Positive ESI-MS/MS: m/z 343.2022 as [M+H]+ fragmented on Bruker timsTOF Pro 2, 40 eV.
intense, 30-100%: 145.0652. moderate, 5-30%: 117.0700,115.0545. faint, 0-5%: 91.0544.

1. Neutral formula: C20H26N2O3
2. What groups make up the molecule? amide; benzene ring; piperidine; morpholine
3. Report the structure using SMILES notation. O=C(c1ccc2c(c1)CCC2)N1CCCC(C(=O)N2CCOCC2)C1
